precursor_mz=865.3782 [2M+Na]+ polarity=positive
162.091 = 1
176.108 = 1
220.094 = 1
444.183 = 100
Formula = C23H27N5OS
Fragments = 444.183 C23H27N5NaOS+
Smiles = Cc1ccccc1-n1c(SC(C(=O)N2CCCC2)C(C)C)nnc1-c1ccncc1
Instrument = Bruker timsTOF Pro 2
Collision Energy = 60 eV
Ccs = 284.0
